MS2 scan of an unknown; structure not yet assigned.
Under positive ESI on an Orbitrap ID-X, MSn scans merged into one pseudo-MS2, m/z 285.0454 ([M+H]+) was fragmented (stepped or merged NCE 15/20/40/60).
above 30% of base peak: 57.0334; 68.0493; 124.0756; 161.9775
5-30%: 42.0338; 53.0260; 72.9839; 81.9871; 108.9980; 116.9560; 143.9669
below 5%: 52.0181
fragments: 161.9775 C5H5ClNOS+, 143.9669 C5H3ClNS+, 124.0756 C7H10NO+, 108.9980 C5H3NS+, 68.0493 C4H6N+, 53.0260 C3H3N+, 52.0181 C3H2N+
formula: C12H13ClN2O2S
smiles: [O-][S+](Cc1c(C)noc1CC)c1ncccc1Cl
